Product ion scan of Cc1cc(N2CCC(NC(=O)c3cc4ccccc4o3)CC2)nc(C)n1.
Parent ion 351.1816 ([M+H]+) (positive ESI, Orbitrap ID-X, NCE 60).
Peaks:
(54.0336; 23),
(55.0539; 25),
(66.0336; 26),
(67.0539; 42),
(107.0600; 160),
(123.0786; 24),
(124.0864; 60),
(136.0865; 1000),
(145.0281; 407),
(150.1023; 27),
(162.1021; 149),
(190.1336; 170)
